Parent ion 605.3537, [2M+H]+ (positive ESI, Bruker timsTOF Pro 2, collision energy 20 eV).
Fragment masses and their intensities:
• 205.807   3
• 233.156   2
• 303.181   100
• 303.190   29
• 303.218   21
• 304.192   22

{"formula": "C16H22N4O2", "precursor_ion": "C32H45N8O4+", "fragments": "303.181 C16H23N4O2+", "smiles": "CCC1CN(C)CCCN1C(=O)c1cc(-c2ccoc2)n[nH]1", "name": "2-ethyl-1-[3-(furan-3-yl)-1H-pyrazole-5-carbonyl]-4-methyl-1,4-diazepane"}
